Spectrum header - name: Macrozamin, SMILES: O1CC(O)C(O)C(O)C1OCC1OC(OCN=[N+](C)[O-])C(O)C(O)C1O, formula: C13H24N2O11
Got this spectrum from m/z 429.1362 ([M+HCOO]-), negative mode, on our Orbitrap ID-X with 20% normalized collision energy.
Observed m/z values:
#m/z (Th);Abund;Annotation
44.998;12;CHO2-
71.013;8;C3H3O2-
89.024;47;C3H5O3-
101.024;39;C4H5O3-
113.024;8;C5H5O3-
119.034;8;C4H7O4-
131.034;32;C5H7O4-
149.045;100;C5H9O5-
161.044;11;C6H9O5-
191.055;13;C7H11O6-
293.087;8;C11H17O9-
311.097;36;C11H19O10-
